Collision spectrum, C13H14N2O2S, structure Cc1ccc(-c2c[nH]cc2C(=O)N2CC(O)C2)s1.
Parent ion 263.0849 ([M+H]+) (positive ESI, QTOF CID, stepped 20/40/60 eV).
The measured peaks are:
above 30% of base peak: m/z 190.0330
5-30%: m/z 162.0382 / 135.0273 / 118.0661 / 91.0552 / 129.0580
below 5%: m/z 117.0581 / 147.0146 / 263.0862 / 157.0531 / 102.0473 / 134.0192
CCS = 159.1
